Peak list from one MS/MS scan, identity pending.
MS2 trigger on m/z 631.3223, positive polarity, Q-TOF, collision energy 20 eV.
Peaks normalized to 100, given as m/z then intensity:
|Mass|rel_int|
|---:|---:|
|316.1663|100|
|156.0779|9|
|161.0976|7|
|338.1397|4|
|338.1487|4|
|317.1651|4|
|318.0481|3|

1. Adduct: [2M+H]+
2. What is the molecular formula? C17H21N3O3
3. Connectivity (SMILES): COc1cccc(C2(NC(=O)Nc3c(C)noc3C)CCC2)c1
